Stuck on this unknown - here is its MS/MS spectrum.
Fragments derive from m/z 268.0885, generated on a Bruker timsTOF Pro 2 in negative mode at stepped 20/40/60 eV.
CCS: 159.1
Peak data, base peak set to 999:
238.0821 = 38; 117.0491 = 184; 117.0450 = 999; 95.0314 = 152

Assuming [M-H]-, subtracting the adduct gives 268.0885 + 1.0073 = 269.0958 Da for the neutral.
10 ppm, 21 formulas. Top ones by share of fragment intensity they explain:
C15H12FN3O -2.5 ppm, 84%
C10H15N5O2S +4.2 ppm, 86%
C12H13F2N3O2 -6.7 ppm, 87%
Explained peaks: C15H12FN3O ties C12H13F2N3O2. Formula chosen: C15H12FN3O (-2.5 ppm, RDBE 11).
Fragment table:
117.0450 C7H5N2-, loss of C8H6FNO
95.0314 C6H4F-, loss of C9H7N3O
Parts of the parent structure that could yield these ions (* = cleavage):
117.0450 *c1cccc2cn[nH]c12
95.0314 *c1ccc(F)cc1
The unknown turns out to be N-(4-fluorophenyl)-N-methyl-1H-indazole-7-carboxamide; its formula is C15H12FN3O and its SMILES is CN(C(=O)c1cccc2cn[nH]c12)c1ccc(F)cc1.
